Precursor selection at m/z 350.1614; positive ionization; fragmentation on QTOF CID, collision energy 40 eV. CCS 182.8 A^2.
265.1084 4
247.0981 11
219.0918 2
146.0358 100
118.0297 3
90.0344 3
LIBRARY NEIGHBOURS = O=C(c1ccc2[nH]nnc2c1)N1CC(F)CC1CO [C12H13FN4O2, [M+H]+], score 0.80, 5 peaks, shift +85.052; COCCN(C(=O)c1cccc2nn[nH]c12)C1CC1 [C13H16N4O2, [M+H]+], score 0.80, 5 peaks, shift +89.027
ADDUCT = [M+H]+
FORMULA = C19H19N5O2
FRAGMENTS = 265.1084 C15H13N4O+, 247.0981 C15H11N4+, 146.0358 C7H4N3O+
SMILES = O=C(NC(Cc1ccccc1)C(=O)NC1CC1)c1cccc2nn[nH]c12
